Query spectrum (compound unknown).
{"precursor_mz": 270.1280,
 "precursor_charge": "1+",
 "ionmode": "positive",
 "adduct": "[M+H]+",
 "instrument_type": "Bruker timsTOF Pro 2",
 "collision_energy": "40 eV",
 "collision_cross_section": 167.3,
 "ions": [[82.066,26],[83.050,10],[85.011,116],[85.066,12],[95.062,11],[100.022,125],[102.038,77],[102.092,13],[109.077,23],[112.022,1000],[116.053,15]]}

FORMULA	C12H19N3O2S
SMILES	Cc1ncsc1CN(C)C(=O)NCC1CCCO1
